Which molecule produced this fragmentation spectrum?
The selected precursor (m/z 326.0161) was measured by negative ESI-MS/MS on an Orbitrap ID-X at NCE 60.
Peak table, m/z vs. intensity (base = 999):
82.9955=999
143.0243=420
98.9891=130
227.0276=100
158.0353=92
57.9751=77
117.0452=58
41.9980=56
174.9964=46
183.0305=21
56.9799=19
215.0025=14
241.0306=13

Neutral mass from [M-H]-: 326.0161 + 1.0073 = 327.0234 Da.
Neutral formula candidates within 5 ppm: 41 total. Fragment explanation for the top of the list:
C11H7F2N5O3S -1.2 ppm, 99%
C12H11FN3O3PS -2.8 ppm, 99%
C14H9N5OS2 -4.5 ppm, 100%
C8H8F3N5O4S -4.7 ppm, 99%
Rather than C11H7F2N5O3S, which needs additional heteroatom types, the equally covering C14H9N5OS2 is selected (-4.5 ppm, RDBE 13).
Interpreting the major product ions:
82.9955 C4H3S-, loss of C10H5N5OS
41.9980 CNO-, loss of C13H8N4S2; cyanate
The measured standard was N-[4-([1,2,4]triazolo[3,4-b][1,3,4]thiadiazol-6-yl)phenyl]thiophene-2-carboxamide (C14H9N5OS2), SMILES O=C(Nc1ccc(-c2nn3cnnc3s2)cc1)c1cccs1.
Some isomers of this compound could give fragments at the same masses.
